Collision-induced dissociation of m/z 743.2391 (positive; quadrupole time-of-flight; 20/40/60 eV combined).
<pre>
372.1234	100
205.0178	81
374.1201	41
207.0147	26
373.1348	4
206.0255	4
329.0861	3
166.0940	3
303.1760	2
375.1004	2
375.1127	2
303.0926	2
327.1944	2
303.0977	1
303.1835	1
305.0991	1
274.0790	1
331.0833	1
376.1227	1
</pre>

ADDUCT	[2M+H]+
FORMULA	C18H18ClN5O2
RDBE	12
